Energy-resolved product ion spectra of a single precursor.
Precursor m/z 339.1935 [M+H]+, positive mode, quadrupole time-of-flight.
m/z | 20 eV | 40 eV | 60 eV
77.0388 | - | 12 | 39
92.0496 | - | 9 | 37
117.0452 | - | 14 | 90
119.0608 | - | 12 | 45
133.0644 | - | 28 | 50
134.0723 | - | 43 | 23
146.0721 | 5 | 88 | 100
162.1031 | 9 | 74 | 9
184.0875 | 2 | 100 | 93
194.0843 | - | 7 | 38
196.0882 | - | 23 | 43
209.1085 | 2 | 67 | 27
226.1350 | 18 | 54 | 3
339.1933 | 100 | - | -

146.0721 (C8H8N3+) becomes the base peak at high energy, while 339.1933 (C18H23N6O+) holds that role at low energy.
{"formula": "C18H22N6O", "smiles": "C1C(c2nc(COC)n[nH]2)C(C2CC2)CN1c1nc(C)ccc1C#N"}
